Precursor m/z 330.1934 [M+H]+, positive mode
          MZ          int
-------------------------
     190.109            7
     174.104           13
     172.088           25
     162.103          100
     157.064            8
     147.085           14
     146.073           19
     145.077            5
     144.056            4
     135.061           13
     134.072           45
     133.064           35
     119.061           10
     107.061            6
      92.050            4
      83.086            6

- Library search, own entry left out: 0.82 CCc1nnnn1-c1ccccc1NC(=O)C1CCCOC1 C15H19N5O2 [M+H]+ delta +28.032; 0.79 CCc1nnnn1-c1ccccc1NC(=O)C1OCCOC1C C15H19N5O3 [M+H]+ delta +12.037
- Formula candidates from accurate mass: C15H28N3O3P (-2.1 ppm), C17H23N5O2 (+2.9 ppm), C14H24F5N3 (-8.9 ppm); 25 CHNOPSFCl formulas within 10 ppm
- Which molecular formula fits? C17H23N5O2
- Fragmentation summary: 190.109 C9H12N5+; 92.050 C6H6N+; 83.086 C6H11+
- Which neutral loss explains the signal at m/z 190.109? C8H12O2
- Connectivity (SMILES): CCc1nnnn1-c1ccccc1NC(=O)COC1CCCCC1
- Which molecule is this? 2-(cyclohexyloxy)-N-[2-(5-ethyl-1H-1,2,3,4-tetrazol-1-yl)phenyl]acetamide
- Which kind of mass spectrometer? Bruker timsTOF Pro 2
- Collision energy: 40 eV
- Collision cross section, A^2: 183.8
